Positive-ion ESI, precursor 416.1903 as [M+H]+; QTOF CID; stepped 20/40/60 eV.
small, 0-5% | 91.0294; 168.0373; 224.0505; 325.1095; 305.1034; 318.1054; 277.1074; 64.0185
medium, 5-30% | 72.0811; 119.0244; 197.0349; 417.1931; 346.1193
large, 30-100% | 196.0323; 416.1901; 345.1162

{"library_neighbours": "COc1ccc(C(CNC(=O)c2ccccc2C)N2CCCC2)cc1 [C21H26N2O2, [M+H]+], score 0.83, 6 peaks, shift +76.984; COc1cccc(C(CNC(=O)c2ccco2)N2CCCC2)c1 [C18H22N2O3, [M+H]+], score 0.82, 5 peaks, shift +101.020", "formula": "C21H23F2N5O2", "smiles": "COc1cccc(C(CNC(=O)c2ccc3nnc(C(F)F)n3c2)N2CCCC2)c1"}
